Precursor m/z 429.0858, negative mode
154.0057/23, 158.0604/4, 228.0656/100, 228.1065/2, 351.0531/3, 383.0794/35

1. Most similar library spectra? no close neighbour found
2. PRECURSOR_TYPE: [M+HCOO]-
3. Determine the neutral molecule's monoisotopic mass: 384.0877
4. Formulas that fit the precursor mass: C20H17ClN2O4 (-0.2 ppm), C19H17N2O5P (+0.2 ppm), C16H18FN2O6P (-2.7 ppm), C10H23ClFN2O8P (+3.0 ppm); 87 CHNOPSFCl formulas within 5 ppm
5. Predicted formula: C20H17ClN2O4
6. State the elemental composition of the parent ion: C21H18ClN2O6-
7. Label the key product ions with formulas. 383.0794 C20H16ClN2O4-; 228.0656 C13H10NO3-; 158.0604 C10H8NO-
8. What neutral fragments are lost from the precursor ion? CH2O2 (formic acid from the adduct) to 383.0794
9. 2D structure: COC(=O)C(Cc1cc(=O)[nH]c2ccccc12)NC(=O)c1ccc(Cl)cc1
10. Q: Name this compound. Rebamipide methyl ester
11. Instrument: Orbitrap ID-X
12. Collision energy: 20% (normalized)
